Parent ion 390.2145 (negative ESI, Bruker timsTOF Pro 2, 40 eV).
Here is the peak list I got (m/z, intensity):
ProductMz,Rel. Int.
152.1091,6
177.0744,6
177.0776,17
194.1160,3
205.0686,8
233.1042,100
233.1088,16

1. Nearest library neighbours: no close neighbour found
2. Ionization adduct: [M+HCOO]-
3. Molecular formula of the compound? C18H27N5O2
4. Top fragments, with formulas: 233.1042 C11H13N4O2-; 177.0776 C8H9N4O-; 152.1091 C9H14NO-
5. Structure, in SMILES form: CN(C)c1nccc(CNC(=O)C2CC(=O)N(C3CCCCC3)C2)n1
